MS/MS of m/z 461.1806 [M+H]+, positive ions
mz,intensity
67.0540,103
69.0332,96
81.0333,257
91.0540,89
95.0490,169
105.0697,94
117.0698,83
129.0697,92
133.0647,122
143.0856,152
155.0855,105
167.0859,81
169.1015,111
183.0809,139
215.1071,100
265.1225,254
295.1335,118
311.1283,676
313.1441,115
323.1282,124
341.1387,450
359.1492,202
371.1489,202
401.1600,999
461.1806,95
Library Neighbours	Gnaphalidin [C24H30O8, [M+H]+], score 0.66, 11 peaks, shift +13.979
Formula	C24H28O9
Fragments	401.1600 C22H25O7+; 371.1489 C21H23O6+; 359.1492 C20H23O6+; 341.1387 C20H21O5+; 323.1282 C20H19O4+; 311.1283 C19H19O4+; 95.0490 C6H7O+; 81.0333 C5H5O+
Class	Terpene lactones
Np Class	Terpenoids / Diterpenoids
Groups	ester; lactone; ketone; furan; epoxide
Smiles	CC(=O)OCC12C(=O)CC(C)C3(CC(c4ccoc4)OC3=O)C1CCC(OC(C)=O)C21CO1
Name	Teucryeminone
Main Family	Lamiaceae
Instrument	Orbitrap ID-X
Collision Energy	stepped or merged NCE 15/20/60
